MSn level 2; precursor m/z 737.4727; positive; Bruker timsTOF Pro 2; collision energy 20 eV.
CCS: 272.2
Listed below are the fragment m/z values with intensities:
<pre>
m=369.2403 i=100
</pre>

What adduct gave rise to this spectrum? [2M+H]+
What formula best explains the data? C20H28N6O
